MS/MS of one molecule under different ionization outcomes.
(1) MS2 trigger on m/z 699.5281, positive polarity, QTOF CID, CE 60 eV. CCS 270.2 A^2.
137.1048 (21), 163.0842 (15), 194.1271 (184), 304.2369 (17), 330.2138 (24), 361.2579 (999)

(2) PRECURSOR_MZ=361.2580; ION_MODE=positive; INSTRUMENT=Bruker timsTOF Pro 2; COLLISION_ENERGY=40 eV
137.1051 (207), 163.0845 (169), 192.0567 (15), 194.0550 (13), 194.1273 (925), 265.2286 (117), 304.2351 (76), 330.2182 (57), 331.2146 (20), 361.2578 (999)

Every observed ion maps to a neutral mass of 338.2694 from 699.5281 as [2M+Na]+; 338.2688 from 361.2580 as [M+Na]+.
1. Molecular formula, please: C18H34N4O2
2. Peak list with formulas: from the [M+Na]+ precursor, 304.2351 C16H31N3NaO+; 265.2286 C16H29N2O+; 194.1273 C8H17N3NaO+; 163.0845 C7H12N2NaO+; 137.1051 C6H14N2Na+
3. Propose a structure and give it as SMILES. C1CCC(CC)C(CNC(=O)N2CCCCC2CNC(=O)NC)C1
